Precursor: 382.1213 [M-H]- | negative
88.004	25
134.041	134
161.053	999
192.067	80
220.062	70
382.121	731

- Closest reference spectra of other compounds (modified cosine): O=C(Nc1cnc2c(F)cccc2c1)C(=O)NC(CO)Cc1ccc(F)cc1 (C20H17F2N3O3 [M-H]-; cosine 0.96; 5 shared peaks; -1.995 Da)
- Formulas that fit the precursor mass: C12H20ClF2N7O3 (+0.4 ppm), C20H18FN3O4 (+1.2 ppm), C16H27Cl2NO5 (+5.1 ppm), C12H25F3NO7P (-9.1 ppm); 120 CHNOPSFCl formulas within 10 ppm
- From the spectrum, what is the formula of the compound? C20H18FN3O4
- Best-matching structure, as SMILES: O=C(Nc1cnc2c(F)cccc2c1)C(=O)NC(CO)Cc1ccc(O)cc1
- Instrument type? Bruker timsTOF Pro 2
- Which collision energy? stepped 20/40/60 eV
- Collision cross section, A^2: 192.7
